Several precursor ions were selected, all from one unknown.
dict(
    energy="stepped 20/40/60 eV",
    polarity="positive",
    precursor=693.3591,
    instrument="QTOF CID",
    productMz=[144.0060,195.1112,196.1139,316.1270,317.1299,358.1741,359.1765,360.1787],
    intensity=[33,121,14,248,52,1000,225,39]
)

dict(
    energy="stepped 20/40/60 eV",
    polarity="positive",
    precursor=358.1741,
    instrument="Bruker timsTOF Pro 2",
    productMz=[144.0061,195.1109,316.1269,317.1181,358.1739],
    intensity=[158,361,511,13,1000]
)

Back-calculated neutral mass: 335.1849 from 693.3591 as [2M+Na]+; 335.1849 from 358.1741 as [M+Na]+.
formula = C17H25N3O4
fragments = from the [M+Na]+ precursor, 316.1269 C14H19N3NaO4+, 195.1109 C8H16N2NaO2+, 144.0061 C6H3NNaO2+
smiles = CNC(=O)C1(COC)CCCN1C(=O)c1cccnc1OC(C)C
